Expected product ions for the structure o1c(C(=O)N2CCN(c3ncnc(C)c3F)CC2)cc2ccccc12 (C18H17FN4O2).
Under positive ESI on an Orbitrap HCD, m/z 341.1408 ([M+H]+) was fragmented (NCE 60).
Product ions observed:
    70.065=3.4 C4H8N+
    89.038=6.5 C7H5+
    127.066=3.2
    145.028=100.0 C9H5O2+
    154.077=2.4 C7H9FN3+
    171.044=2.4 C11H7O2+
    214.086=34.7 C13H12NO2+
